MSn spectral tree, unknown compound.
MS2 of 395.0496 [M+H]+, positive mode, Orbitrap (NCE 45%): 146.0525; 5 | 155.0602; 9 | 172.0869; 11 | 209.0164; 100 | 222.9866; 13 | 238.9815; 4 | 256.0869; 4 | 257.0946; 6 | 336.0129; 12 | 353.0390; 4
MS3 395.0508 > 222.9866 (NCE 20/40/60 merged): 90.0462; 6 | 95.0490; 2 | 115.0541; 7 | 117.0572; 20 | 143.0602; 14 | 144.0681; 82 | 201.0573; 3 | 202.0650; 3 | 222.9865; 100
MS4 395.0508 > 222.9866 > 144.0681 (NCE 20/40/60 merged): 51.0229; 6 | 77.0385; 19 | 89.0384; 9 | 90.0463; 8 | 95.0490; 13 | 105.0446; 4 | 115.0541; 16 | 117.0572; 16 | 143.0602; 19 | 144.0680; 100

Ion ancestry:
C19H16BrN4O+ -(C10H8N2O)-> C9H8BrN2+ -(Br)-> C9H8N2+
formula: C19H15BrN4O
smiles: c1cc(C2=NN(C(C)=O)C(c3ccc4nccnc4c3)C2)ccc1Br
